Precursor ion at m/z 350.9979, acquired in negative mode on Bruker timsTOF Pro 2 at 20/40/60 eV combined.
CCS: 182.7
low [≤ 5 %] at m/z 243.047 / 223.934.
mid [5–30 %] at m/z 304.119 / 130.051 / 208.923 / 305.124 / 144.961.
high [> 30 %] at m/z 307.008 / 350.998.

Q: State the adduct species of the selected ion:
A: [M-H]-
Q: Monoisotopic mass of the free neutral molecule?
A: 352.0051
Q: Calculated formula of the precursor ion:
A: C12H13Cl2N2O4S-
Q: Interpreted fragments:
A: 307.008 C11H13Cl2N2O2S-, 208.923 C6H3Cl2O2S-, 144.961 C6H3Cl2-
Q: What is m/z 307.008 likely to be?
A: C11H13Cl2N2O2S-
Q: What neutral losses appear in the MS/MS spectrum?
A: CO2 (carbon dioxide) to 307.008
Q: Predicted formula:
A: C12H14Cl2N2O4S
Q: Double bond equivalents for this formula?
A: 6
Q: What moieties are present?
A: carboxylic acid, tertiary amine, sulfonamide, benzene ring, piperazine, aryl chloride
Q: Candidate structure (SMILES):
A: O=C(O)CN1CCN(S(=O)(=O)c2ccc(Cl)c(Cl)c2)CC1
